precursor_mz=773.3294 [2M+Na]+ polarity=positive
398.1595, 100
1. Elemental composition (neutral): C21H21N5O2
2. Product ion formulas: 398.1595 C21H21N5NaO2+
3. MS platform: Bruker timsTOF Pro 2
4. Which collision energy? 20 eV
5. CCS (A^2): 274.6
